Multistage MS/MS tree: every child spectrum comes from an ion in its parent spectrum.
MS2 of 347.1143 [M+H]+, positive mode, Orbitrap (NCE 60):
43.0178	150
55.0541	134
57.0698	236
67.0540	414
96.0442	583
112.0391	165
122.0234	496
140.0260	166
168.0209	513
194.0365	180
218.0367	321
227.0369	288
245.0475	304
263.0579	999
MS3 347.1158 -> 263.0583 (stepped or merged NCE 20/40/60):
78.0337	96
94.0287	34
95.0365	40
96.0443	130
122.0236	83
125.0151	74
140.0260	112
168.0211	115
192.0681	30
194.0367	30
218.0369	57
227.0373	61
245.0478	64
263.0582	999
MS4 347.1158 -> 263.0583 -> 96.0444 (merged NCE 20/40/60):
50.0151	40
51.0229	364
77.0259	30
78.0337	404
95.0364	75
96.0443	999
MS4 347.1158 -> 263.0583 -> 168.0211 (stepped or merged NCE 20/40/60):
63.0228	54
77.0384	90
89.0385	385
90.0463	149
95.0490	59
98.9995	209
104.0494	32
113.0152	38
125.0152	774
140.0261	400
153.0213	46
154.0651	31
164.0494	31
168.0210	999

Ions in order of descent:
C18H20ClN2O3+ -(C5H8O)-> C13H12ClN2O2+ -(C8H6ClNO)-> C5H6NO+
C18H20ClN2O3+ -(C5H8O)-> C13H12ClN2O2+ -(C5H5NO)-> C8H7ClNO+
Q: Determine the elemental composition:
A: C18H19ClN2O3
Q: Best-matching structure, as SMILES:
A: Cc1ccc(Cl)cc1NC(=O)c1ccc(OC2CCOCC2)nc1
